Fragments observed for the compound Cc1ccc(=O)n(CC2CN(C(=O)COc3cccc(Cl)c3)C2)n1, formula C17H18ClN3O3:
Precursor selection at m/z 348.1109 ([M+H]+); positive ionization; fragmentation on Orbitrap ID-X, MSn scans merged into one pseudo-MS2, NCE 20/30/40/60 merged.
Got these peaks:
42.034 | 69 <C2H4N+>
53.039 | 112 <C4H5+>
68.049 | 90 <C4H6N+>
69.033 | 162 <C4H5O+>
70.065 | 85 <C4H8N+>
82.065 | 179 <C5H8N+>
111.055 | 664 <C5H7N2O+>
111.068 | 482 <C6H9NO+>
123.055 | 109 <C6H7N2O+>
135.092 | 305 <C8H11N2+>
141.010 | 115 <C7H6ClO+>
151.087 | 186 <C8H11N2O+>
163.087 | 733 <C9H11N2O+>
181.097 | 78
238.063 | 593 <C12H13ClNO2+>
348.111 | 999 <C17H19ClN3O3+>
